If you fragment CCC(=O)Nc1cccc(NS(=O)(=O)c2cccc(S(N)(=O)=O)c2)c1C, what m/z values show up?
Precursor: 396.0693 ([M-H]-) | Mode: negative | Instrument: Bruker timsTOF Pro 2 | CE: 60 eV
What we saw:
78.973 = 33.1 = HNO2S-; 79.981 = 43.5 = H2NO2S-; 91.043 = 3.9; 121.077 = 5.1 = C7H9N2-; 141.002 = 2.6 = C6H5O2S-; 147.057 = 5.7 = C8H7N2O-; 155.005 = 100.0 = C6H5NO2S-; 177.103 = 3.0 = C10H13N2O-
219.974 = 2.3 = C6H6NO4S2-
CCS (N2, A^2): 186.4
